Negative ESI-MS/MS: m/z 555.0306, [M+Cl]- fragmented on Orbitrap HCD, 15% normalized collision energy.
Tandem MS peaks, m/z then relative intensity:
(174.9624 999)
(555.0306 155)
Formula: C20H17ClF4N4O4S
Smiles: NC(=O)C(CCC(F)(F)F)N(Cc1ccc(-c2ncon2)cc1F)S(=O)(=O)c1ccc(Cl)cc1
Name: Avagacestat
